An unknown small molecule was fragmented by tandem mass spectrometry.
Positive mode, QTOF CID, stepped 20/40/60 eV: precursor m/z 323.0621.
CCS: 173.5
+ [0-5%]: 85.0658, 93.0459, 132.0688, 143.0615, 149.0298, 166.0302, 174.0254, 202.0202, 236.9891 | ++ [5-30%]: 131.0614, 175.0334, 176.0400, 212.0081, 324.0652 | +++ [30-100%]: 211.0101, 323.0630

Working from [M+H]+: M = 323.0621 - 1.0073 = 322.0548 Da.
Filtering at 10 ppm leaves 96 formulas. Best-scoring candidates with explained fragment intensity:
C15H15ClN2O2S +1.7 ppm, 88%
C9H10F3N6O2P -2.1 ppm, 88%
C13H14N4O2S2 -3.1 ppm, 88%
C13H20ClO3PS -3.4 ppm, 88%
C13H11FN4O3S +3.8 ppm, 88%
C15H15ClN2O2S and C13H14N4O2S2 tie on the fragments. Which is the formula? C15H15ClN2O2S (+1.7 ppm, RDBE 9).
Peak-by-peak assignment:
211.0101 C9H8ClN2S+, loss of C6H8O2
176.0400 C9H8N2S+, loss of C6H8ClO2
132.0688 C8H8N2+, loss of C7H8ClO2S
Product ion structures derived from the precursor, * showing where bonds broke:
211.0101 *Nc1cccnc1-c1ccc(Cl)s1
176.0400 *Nc1cccnc1-c1ccc(*)s1
Structure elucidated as s1c(Cl)ccc1-c1ncccc1NC(=O)C1CCOCC1; its formula is C15H15ClN2O2S.
